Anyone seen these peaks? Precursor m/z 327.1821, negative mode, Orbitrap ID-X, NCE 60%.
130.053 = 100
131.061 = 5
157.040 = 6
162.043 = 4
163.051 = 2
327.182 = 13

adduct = [M-H]-
neutral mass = 328.1899
candidate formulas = C18H24N4O2 (-1.7 ppm), C11H29FN6S2 (+4.5 ppm), C13H27F3N4S (-4.5 ppm); 16 CHNOPSFCl formulas within 5 ppm
formula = C18H24N4O2
fragments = 157.040 C9H5N2O-, 131.061 C8H7N2-, 130.053 C8H6N2-
groups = amide, tertiary amine, benzene ring, piperidine, morpholine, pyrazole
smiles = CCN1CCC2OCCN(C(=O)Cc3ccc4cn[nH]c4c3)C2C1
